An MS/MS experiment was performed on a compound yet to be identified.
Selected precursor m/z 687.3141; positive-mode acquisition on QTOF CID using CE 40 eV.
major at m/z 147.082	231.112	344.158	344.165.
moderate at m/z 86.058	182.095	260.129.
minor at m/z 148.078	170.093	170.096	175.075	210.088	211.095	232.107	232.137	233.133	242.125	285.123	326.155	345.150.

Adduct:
[2M+H]+
Exact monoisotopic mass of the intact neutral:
343.1532
Proposed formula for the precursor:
C36H43N6O8+
Give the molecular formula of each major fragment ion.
260.129 C15H18NO3+; 232.107 C12H14N3O2+; 182.095 C13H12N+; 175.075 C11H11O2+; 170.093 C7H12N3O2+; 147.082 C10H11O+
State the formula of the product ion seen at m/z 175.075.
C11H11O2+
What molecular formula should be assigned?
C18H21N3O4
RDBE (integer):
10
Which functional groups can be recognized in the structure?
amide; benzene ring; morpholine
Resolved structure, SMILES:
Cc1nnc(C2COCCN2C(=O)COc2ccc3c(c2)CCC3)o1
